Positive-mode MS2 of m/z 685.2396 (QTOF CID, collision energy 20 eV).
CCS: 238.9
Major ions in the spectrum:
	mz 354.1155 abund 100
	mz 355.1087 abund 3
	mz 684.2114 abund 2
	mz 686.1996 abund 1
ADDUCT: [2M+Na]+
NEUTRAL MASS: 331.1256
FORMULA: C13H16F3N5O2
RDBE: 7
